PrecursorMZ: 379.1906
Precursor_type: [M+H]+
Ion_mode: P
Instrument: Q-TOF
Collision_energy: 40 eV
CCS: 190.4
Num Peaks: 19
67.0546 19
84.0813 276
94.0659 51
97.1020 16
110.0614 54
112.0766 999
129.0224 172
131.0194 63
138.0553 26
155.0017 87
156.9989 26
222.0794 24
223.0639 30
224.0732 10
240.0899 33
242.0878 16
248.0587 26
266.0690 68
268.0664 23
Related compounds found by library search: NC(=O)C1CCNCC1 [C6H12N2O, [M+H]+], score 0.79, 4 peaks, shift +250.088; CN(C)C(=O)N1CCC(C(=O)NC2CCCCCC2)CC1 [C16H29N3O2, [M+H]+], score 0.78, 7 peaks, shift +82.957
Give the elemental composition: C19H27ClN4O2
Exercise: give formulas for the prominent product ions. 129.0224 C5H6ClN2+; 112.0766 C6H10NO+; 84.0813 C5H10N+
Diagnostic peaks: 84.0813 = tetrahydropyridinium (piperidine type)
Translate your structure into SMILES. C1CC(NC(=O)N2CCC(C(=O)Nc3ccc(Cl)cn3)CC2)CCC1C
